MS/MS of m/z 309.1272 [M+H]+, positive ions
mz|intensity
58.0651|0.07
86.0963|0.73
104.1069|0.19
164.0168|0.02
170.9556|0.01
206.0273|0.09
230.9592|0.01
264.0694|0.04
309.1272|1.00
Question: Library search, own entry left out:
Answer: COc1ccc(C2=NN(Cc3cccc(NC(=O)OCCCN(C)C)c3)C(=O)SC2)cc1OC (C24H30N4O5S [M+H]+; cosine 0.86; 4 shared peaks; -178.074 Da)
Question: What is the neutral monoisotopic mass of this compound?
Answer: 308.1195
Question: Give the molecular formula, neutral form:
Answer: C15H20N2O3S
Question: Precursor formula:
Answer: C15H21N2O3S+
Question: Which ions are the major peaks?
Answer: 264.0694 C13H14NO3S+; 206.0273 C10H8NO2S+; 104.1069 C5H14NO+; 86.0963 C5H12N+; 58.0651 C3H8N+
Question: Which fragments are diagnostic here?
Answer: 58.0651 = dimethyliminium
Question: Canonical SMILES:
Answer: CN(C)CCCOC(=O)CC1Sc2ccccc2NC1=O
Question: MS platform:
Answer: Orbitrap ID-X
Question: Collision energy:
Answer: NCE 20%
